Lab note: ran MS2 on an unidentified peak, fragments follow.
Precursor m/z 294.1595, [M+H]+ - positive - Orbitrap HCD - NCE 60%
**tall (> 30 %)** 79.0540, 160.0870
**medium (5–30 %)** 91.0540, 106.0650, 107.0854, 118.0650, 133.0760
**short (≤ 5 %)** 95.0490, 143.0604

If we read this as [M+H]+, the neutral should be 294.1595 - 1.0073 = 293.1522 Da.
formula_candidates=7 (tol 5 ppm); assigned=C18H19N3O; error=-2.0 ppm; rdbe=11
Explaining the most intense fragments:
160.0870 C9H10N3+, loss of C9H10O
118.0650 C8H8N+, loss of C10H12N2O
107.0854 C8H11+, loss of C10H9N3O
106.0650 C7H8N+, loss of C11H12N2O
79.0540 C6H7+, loss of C12H13N3O
What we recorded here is rac-(1R,2R,4R)-N-(4-phenyl-1H-pyrazol-5-yl)bicyclo[2.2.2]oct-5-ene-2-carboxamide, with formula C18H19N3O and SMILES C12C=CC(CC1)CC2C(=O)Nc1[nH]ncc1-c1ccccc1.
